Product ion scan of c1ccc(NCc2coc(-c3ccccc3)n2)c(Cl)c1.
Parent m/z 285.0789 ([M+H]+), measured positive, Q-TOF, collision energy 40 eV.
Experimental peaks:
77.0388 0.13 C6H5+; 103.0546 1.00; 105.0337 0.15; 117.0576 0.02 C8H7N+; 130.0655 0.13 C9H8N+; 158.0602 0.02 C10H8NO+; 164.0269 0.03
CCS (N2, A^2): 161.6
